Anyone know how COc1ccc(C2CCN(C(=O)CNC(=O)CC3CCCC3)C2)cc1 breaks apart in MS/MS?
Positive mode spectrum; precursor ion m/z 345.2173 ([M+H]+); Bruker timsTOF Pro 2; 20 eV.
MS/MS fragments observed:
peak	m/z (Th)	Height	Ion
1	111.0813	2	C7H11O+
2	140.1082	3	C8H14NO+
3	168.1035	6	C9H14NO2+
4	178.1236	100	C11H16NO+
5	235.1450	60	C13H19N2O2+
6	327.2070	4	C20H27N2O2+
7	345.2190	9	C20H29N2O3+
